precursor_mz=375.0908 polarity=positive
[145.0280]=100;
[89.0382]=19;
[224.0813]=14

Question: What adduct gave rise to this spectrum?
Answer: [M+H]+
Question: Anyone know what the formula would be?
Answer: C20H14N4O2S
Question: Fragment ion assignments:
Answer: 224.0813 C13H10N3O+; 145.0280 C9H5O2+; 89.0382 C7H5+
Question: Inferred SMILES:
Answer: Cc1cc(NC(=O)c2cc3ccccc3o2)n(-c2nc3ccccc3s2)n1
Question: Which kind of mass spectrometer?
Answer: Orbitrap ID-X
Question: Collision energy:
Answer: 60% (normalized)
